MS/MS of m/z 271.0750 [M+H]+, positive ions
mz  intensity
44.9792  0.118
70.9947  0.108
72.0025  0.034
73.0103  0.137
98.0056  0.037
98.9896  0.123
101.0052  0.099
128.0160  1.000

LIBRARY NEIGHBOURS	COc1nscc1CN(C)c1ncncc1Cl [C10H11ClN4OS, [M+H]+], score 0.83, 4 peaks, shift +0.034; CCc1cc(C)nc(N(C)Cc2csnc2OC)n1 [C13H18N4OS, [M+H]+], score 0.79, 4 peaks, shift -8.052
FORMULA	C11H14N2O4S
FRAGMENTS	128.0160 C5H6NOS+, 98.9896 C4H3OS+, 98.0056 C4H4NS+
SMILES	COc1nscc1CN(C)C(=O)C1(C(=O)O)CC1
INSTRUMENT	Orbitrap ID-X
COLLISION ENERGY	stepped or merged NCE 15/20/60
